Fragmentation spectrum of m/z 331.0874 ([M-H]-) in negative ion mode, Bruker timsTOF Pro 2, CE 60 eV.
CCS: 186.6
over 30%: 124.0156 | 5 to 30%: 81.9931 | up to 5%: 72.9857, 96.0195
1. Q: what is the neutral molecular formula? C15H16N4O3S
2. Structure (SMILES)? COC(=O)NCC(=O)Nc1nnc(C2(c3ccccc3)CC2)s1
3. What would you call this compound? methyl N-({[5-(1-phenylcyclopropyl)-1,3,4-thiadiazol-2-yl]carbamoyl}methyl)carbamate
